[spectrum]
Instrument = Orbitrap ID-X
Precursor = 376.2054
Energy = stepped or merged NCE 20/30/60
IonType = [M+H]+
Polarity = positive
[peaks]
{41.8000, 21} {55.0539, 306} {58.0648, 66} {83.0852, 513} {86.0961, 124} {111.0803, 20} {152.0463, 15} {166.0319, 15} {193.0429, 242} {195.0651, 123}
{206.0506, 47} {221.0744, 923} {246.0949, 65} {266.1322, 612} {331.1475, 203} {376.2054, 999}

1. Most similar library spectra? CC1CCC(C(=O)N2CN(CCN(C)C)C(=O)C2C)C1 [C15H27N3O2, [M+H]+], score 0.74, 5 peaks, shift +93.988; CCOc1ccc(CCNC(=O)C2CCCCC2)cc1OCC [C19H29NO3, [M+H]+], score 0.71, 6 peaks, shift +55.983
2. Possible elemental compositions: C20H29N3O2S (+0.2 ppm), C19H31ClFNO3 (+1.3 ppm), C15H32F2NO5P (-1.3 ppm), C17H33ClF3NS (+1.8 ppm), C18H34NO3PS (-4.2 ppm); 34 CHNOPSFCl formulas within 5 ppm
3. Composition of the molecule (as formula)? C20H29N3O2S
4. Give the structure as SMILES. COc1ccc2sc(N(CCCN(C)C)C(=O)C3CCCCC3)nc2c1
